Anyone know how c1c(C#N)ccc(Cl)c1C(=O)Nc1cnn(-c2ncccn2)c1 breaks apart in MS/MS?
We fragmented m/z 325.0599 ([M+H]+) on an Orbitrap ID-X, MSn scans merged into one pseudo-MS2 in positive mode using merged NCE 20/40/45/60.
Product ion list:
Mz=163.990, h=1000 / Mz=100.018, h=714 / Mz=325.060, h=507 / Mz=164.001, h=464 / Mz=118.029, h=123 / Mz=135.995, h=119 / Mz=154.005, h=111 / Mz=99.010, h=108
